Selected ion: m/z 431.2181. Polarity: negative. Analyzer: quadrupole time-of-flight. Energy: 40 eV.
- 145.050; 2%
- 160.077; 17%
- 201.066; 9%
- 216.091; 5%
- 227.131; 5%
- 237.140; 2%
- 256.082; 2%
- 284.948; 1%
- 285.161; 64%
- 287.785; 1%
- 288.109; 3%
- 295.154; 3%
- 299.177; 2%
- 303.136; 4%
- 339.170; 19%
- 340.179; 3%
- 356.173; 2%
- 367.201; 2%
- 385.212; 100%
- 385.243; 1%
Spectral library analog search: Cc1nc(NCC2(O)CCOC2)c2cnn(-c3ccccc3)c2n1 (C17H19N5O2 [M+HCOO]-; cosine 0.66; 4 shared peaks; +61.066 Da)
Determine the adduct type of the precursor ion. [M+HCOO]-
Which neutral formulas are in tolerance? C22H30N2O4 (-1.7 ppm), C23H31FN2S (+1.8 ppm), C12H31FN8O3S (-6.4 ppm); 58 CHNOPSFCl formulas within 10 ppm
Provide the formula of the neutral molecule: C22H30N2O4
Which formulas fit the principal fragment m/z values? 385.212 C22H29N2O4-, 339.170 C20H23N2O3-, 285.161 C17H21N2O2-
What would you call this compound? 1-cyclohexyl-N-[(3-hydroxyoxolan-3-yl)methyl]-5-methoxy-2-methyl-1H-indole-3-carboxamide
Canonical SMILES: COc1ccc2c(c1)c(C(=O)NCC1(O)CCOC1)c(C)n2C1CCCCC1
